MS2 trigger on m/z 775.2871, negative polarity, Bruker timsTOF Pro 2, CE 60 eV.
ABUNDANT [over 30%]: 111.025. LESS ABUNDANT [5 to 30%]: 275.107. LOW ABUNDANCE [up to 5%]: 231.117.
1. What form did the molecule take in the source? [2M-H]-
2. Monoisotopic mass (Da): 388.1468
3. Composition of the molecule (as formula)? C17H25FN2O5S
4. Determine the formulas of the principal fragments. 231.117 C10H19N2O2S-, 111.025 C6H4FO-
5. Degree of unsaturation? 6
6. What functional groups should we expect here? carboxylic acid; tertiary amine; sulfonamide; benzene ring; piperidine; aryl fluoride
7. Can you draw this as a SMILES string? CCS(=O)(=O)N1CCC(N(CCOc2ccccc2F)CC(=O)O)CC1
8. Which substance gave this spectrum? 2-{[1-(ethanesulfonyl)piperidin-4-yl][2-(2-fluorophenoxy)ethyl]amino}acetic acid
